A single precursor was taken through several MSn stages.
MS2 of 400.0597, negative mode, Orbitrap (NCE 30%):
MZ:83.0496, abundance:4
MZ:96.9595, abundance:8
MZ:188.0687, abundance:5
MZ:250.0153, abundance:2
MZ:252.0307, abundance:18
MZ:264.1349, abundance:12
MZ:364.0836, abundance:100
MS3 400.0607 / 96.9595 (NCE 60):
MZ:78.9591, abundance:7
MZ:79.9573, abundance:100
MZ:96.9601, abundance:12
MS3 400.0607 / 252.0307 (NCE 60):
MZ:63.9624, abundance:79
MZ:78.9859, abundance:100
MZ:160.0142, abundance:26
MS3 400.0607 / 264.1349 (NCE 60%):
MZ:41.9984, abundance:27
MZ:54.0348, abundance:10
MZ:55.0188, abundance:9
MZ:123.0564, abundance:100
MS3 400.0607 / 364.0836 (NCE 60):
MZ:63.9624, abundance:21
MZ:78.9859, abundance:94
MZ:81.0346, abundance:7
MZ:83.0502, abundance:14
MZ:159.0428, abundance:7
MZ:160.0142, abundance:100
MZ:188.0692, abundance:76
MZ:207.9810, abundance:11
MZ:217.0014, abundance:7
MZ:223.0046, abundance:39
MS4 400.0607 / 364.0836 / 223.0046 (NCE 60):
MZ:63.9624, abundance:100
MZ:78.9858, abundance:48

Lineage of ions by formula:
C15H18ClF3NO4S-, minus ClH gives C15H17F3NO4S-, minus C7H11NO2 gives C8H6F3O2S-
ADDUCT	[M+Cl]-
FORMULA	C15H18F3NO4S
SMILES	CS(=O)(=O)c1cc(CNC(=O)C2(O)CCCC2)cc(C(F)(F)F)c1
